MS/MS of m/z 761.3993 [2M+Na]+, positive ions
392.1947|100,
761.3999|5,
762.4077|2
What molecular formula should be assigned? C21H27N3O3. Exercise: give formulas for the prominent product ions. 392.1947 C21H27N3NaO3+. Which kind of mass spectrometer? Bruker timsTOF Pro 2. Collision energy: 20/40/60 eV combined. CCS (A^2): 268.9.
